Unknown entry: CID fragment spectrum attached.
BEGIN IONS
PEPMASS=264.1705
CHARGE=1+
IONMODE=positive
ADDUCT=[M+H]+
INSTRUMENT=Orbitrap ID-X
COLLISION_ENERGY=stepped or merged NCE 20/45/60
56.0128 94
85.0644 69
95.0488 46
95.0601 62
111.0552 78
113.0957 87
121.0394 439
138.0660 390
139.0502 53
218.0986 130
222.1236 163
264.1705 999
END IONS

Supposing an [M+H]+ ion, M works out to 264.1705 - 1.0073 = 263.1632 Da.
Of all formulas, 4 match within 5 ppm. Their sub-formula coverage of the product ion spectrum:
C14H21N3O2 -0.6 ppm, 92%
C7H21N9S -3.2 ppm, 14%
C11H22FN3O3 -4.9 ppm, 16%
Fragment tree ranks C14H21N3O2 first (-0.6 ppm, RDBE 6).
With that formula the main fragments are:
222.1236 C11H16N3O2+, loss of propene (C3H6)
138.0660 C6H8N3O+, loss of C8H14O
121.0394 C6H5N2O+, loss of C8H17NO
95.0601 C5H7N2+, loss of C9H15NO2
95.0488 C6H7O+, loss of C8H15N3O
85.0644 C5H9O+, loss of C9H13N3O
Best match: CC(C)Nc1ccc(C(=O)NC2(C)CCOC2)cn1 [C14H21N3O2]
Stereochemistry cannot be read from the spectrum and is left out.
